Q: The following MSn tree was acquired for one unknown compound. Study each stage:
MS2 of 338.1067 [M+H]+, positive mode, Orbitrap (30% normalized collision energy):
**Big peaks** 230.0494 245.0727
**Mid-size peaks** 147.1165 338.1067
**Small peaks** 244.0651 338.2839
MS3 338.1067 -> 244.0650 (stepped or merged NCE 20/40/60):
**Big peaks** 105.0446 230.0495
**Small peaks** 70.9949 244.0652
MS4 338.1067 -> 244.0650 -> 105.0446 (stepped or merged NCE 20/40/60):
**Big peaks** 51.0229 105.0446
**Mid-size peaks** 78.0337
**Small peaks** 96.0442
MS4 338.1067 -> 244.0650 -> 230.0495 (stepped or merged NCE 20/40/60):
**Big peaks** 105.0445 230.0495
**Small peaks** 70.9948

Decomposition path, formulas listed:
C17H16N5OS+ -(C6H6O)-> C11H10N5S+ -(CH2)-> C10H8N5S+
Formula: C17H15N5OS
Smiles: CCC(Oc1ccccc1)c1nn2c(-c3cccnc3)nnc2s1
